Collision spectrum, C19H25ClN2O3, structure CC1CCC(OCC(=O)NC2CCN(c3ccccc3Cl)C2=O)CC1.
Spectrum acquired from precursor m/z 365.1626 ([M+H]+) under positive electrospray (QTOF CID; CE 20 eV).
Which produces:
[140.0267,2.5], [211.0634,49.8], [221.0477,4.9], [223.0637,7.5], [269.0688,100.0], [365.1624,11.1]
CCS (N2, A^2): 191.0
